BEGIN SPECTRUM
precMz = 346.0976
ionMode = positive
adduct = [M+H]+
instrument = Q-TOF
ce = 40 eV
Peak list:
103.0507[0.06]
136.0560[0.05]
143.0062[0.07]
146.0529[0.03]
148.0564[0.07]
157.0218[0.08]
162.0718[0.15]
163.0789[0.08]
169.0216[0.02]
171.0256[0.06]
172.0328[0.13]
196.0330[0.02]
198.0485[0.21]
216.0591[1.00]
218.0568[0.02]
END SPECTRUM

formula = C14H17ClFN3O4
smiles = NC(=O)NC(CO)C(=O)N1CCOC(c2ccc(F)cc2Cl)C1
name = {1-[2-(2-chloro-4-fluorophenyl)morpholin-4-yl]-3-hydroxy-1-oxopropan-2-yl}urea
